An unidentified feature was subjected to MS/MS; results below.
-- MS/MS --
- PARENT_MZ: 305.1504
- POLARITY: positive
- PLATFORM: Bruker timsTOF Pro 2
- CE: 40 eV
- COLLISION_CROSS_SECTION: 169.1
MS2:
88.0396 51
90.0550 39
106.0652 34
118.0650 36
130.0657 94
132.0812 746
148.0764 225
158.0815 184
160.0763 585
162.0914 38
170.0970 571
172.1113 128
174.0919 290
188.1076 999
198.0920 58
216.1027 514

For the [M+H]+ case the neutral comes to 305.1504 - 1.0073 = 304.1431 Da.
10 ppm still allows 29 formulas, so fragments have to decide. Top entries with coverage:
C16H20N2O4 +2.7 ppm, 95%
C14H17FN6O -5.5 ppm, 80%
C10H21N6O3P +6.1 ppm, 81%
C9H17FN8O3 +7.8 ppm, 95%
Equal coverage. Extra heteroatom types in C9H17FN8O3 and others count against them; C16H20N2O4 stands (+2.7 ppm, RDBE 8).
So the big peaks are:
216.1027 C13H14NO2+, loss of C3H7NO2
188.1076 C12H14NO+, loss of C4H7NO3
174.0919 C11H12NO+, loss of C5H9NO3
172.1113 C12H14N+, loss of C4H7NO4
170.0970 C12H12N+, loss of C4H9NO4
160.0763 C10H10NO+, loss of C6H11NO3
158.0815 C7H12NO3+, loss of C9H9NO
148.0764 C9H10NO+, loss of C7H11NO3
132.0812 C9H10N+, loss of C7H11NO4
Rough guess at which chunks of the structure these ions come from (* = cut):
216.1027 *C(=O)CCCN1C(=O)CCc2ccccc21
188.1076 *CCCN1C(=O)CCc2ccccc21
174.0919 *CCN1C(=O)CCc2ccccc21
160.0763 *CN1C(=O)CCc2ccccc21
Hit: 2-[N-methyl-4-(2-oxo-1,2,3,4-tetrahydroquinolin-1-yl)butanamido]acetic acid, C16H20N2O4, CN(CC(=O)O)C(=O)CCCN1C(=O)CCc2ccccc21
